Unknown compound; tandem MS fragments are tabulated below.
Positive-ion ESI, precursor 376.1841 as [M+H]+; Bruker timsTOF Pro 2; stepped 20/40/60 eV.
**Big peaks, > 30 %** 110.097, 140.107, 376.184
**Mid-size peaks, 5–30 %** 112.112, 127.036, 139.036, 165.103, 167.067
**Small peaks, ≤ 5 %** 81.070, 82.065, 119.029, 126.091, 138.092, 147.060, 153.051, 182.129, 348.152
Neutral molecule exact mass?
375.1758
What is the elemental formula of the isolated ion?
C20H24F2N3O2+
Assign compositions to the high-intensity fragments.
348.152 C18H20F2N3O2+, 167.067 C10H9F2+, 140.107 C8H14NO+, 139.036 C8H5F2+, 127.036 C7H5F2+, 112.112 C7H14N+, 110.097 C7H12N+, 82.065 C5H8N+
Label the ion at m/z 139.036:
C8H5F2+
Losses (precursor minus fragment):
C2H4 (ethylene) to 348.152
Proposed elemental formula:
C20H23F2N3O2
What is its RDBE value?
10
Functional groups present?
tertiary amine, benzene ring, piperidine, morpholine, aryl fluoride
Give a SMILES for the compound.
Fc1ccc(C2(c3nc(C4CN5CCCCC5CO4)no3)CCC2)c(F)c1
